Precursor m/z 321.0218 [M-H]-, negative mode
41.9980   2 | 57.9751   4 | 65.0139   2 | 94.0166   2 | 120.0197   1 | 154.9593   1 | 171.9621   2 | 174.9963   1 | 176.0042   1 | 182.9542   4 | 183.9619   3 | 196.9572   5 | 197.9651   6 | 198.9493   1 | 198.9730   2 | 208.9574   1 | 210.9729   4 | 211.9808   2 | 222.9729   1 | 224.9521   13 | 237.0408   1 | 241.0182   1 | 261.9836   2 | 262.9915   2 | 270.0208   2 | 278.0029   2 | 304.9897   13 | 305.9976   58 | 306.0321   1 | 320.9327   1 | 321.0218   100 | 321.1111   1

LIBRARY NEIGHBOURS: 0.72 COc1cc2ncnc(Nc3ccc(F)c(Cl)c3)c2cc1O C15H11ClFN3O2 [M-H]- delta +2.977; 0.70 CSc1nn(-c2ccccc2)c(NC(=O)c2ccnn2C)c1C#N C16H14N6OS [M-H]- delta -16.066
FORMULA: C13H11ClN4O2S
SMILES: O=C(Nc1nc2c(OC)ccc(Cl)c2s1)c1ccnn1C
INSTRUMENT: Orbitrap ID-X
COLLISION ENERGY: merged NCE 20/45/60
